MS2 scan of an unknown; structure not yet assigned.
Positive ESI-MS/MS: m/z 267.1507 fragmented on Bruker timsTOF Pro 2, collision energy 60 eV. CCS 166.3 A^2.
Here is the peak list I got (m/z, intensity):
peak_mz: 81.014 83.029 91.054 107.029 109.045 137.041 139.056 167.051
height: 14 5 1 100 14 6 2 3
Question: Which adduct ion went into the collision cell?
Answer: [M+H]+
Question: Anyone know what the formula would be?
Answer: C14H19FN2O2
Question: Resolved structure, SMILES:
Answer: COCc1cc(C(=O)N(C)C2CCNC2)ccc1F
